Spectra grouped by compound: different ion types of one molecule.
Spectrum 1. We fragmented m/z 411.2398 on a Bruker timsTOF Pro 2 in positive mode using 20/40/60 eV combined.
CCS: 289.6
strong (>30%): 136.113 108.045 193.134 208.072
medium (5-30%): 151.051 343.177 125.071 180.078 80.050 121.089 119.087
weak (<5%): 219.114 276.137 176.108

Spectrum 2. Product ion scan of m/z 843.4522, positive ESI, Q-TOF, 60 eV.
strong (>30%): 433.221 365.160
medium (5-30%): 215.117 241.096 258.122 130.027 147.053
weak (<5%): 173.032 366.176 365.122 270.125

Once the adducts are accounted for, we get 410.2325 from 411.2398 as [M+H]+; 410.2315 from 843.4522 as [2M+Na]+.
Question: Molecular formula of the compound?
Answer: C23H30N4O3
Question: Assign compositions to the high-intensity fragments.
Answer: from the [M+H]+ precursor, 208.072 C9H10N3O3+, 193.134 C11H17N2O+, 151.051 C7H7N2O2+, 136.113 C9H14N+, 108.045 C6H6NO+
Question: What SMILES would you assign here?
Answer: Cc1cc(C)c(NC(=O)CNC(=O)NCc2cccnc2OC2CCCC2)c(C)c1
